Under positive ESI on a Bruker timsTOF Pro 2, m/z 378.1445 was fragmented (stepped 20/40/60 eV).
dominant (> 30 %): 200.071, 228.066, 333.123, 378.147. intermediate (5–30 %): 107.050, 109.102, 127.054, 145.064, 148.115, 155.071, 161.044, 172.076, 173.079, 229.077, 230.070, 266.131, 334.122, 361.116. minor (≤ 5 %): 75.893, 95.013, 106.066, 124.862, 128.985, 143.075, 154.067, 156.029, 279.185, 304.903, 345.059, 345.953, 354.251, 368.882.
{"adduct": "[M+H]+", "formula": "C21H19N3O4", "groups": "amide, benzene ring, furan", "smiles": "c1(C(=O)Nc2ccc(CC(N)=O)cc2)ccc(C)c(NC(=O)c2ccco2)c1", "name": "N-(5-{[4-(carbamoylmethyl)phenyl]carbamoyl}-2-methylphenyl)furan-2-carboxamide"}
